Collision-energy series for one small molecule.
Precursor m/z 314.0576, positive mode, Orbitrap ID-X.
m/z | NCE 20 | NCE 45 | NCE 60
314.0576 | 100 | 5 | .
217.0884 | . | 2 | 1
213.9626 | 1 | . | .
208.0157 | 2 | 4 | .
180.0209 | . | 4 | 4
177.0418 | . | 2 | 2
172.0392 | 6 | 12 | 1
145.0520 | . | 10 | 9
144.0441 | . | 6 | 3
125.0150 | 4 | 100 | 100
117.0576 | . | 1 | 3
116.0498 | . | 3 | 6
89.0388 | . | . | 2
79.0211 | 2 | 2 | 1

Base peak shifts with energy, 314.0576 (C17H13ClNO3+) first, then 125.0150 (C7H6Cl+) at the top of the ramp.
Adduct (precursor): [M+H]+
Give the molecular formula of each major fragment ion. 172.0392 C10H6NO2+, 125.0150 C7H6Cl+
Best-fit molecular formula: C17H12ClNO3
Annotated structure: O=C(OCc1ccc(Cl)cc1)c1cc(=O)[nH]c2ccccc12
